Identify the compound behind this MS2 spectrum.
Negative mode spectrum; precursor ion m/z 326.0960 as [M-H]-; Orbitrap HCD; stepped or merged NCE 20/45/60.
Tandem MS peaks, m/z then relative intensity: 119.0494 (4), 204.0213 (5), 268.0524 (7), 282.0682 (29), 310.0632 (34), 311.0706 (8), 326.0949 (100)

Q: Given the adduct [M-H]-, what is the neutral mass? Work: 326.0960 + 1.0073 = 327.1033 Da.
Of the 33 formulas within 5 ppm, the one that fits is C17H17N3O2S (-2.7 ppm, RDBE 11).
Observed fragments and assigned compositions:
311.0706 C16H13N3O2S-, loss of a methyl radical (CH3)
310.0632 C16H12N3O2S-, loss of CH4
282.0682 C15H12N3OS-, loss of C2H4O
Thus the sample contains 3-amino-6,6-dimethyl-2-phenyl-3,5,6,8-tetrahydro-4H-pyrano[4',3':4,5]thieno[2,3-d]pyrimidin-4-one (C17H17N3O2S), drawn as CC1(C)Cc2c(sc3nc(-c4ccccc4)n(N)c(=O)c23)CO1.
